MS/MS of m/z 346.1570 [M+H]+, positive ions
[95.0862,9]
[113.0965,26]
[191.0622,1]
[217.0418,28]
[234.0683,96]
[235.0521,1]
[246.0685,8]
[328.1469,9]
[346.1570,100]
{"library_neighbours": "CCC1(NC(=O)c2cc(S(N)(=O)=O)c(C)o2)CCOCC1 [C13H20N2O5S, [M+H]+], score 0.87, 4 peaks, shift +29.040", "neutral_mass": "345.1489", "formula": "C18H20FN3O3", "smiles": "CC1(CNC(=O)c2ccc(=O)n(-c3ccccc3F)n2)CCCCO1", "instrument": "Bruker timsTOF Pro 2", "collision_energy": "20 eV", "ccs": "184.3"}
